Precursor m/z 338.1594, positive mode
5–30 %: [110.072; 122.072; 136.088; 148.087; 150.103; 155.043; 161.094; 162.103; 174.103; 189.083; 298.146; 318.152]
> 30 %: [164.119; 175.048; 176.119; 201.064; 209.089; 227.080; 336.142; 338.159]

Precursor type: [M+H]+. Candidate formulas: C16H18F3N5 (+2.1 ppm), C13H20ClN9 (-2.7 ppm), C8H22F3N7O2S (+4.0 ppm); 37 CHNOPSFCl formulas within 10 ppm. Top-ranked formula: C16H18F3N5. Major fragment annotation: 227.080 C11H10F3N2+, 209.089 C11H11F2N2+, 176.119 C10H14N3+, 175.048 C7H6F3N2+, 164.119 C9H14N3+. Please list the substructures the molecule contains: pyridine, piperidine, trifluoromethyl. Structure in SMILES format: FC(F)(F)c1cccc(N2CCC(c3n[nH]c(C4CC4)n3)CC2)n1. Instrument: Bruker timsTOF Pro 2. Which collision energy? 40 eV. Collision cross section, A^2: 172.0.
